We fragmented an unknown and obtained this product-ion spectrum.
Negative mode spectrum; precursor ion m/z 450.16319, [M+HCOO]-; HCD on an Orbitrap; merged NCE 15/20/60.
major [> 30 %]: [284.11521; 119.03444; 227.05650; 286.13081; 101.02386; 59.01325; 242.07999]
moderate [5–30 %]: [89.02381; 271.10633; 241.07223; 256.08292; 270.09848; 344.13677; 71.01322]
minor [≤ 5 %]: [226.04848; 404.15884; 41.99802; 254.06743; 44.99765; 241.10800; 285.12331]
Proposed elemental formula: C18H23N5O6
Groups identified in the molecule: alcohol, aniline nitrogen, benzene ring, pyrimidine
Compound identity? Roseoflavin
Annotation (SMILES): Cc1cc2nc3c(=O)[nH]c(=O)nc-3n(CC(O)C(O)C(O)CO)c2cc1N(C)C
Give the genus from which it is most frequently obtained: Streptomyces
